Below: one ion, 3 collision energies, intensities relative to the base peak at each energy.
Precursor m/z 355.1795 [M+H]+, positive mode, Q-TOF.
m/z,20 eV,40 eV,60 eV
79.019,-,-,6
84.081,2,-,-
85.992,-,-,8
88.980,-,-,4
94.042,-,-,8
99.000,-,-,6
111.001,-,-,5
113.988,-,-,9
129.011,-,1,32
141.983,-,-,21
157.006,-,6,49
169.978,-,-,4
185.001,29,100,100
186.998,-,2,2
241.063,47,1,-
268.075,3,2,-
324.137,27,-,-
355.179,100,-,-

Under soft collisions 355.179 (C18H28ClN2O3+) leads; under hard collisions 185.001 (C8H6ClO3+) leads.
Fragments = 324.137 C17H23ClNO3+, 241.063 C12H14ClO3+, 185.001 C8H6ClO3+, 157.006 C7H6ClO2+, 129.011 C6H6ClO+
Formula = C18H27ClN2O3
Smiles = CNC1CCCN(C(=O)c2cc(Cl)c(OCC(C)C)c(OC)c2)C1
Name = 1-[3-chloro-5-methoxy-4-(2-methylpropoxy)benzoyl]-N-methylpiperidin-3-amine
